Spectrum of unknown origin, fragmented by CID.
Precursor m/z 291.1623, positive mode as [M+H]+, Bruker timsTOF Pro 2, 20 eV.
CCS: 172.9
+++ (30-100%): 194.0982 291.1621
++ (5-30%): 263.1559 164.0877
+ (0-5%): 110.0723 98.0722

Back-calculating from [M+H]+, 291.1623 - 1.0073 yields a neutral mass of 290.1550 Da.
Of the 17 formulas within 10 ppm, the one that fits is C15H19FN4O (+2.5 ppm, RDBE 8).
Explaining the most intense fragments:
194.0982 C11H13FNO+, loss of C4H7N3
164.0877 C10H11FN+, loss of C5H9N3O
This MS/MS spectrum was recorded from c1(CN2CCOC(c3cccc(F)c3)C2)cnnn1CC, which has the formula C15H19FN4O.
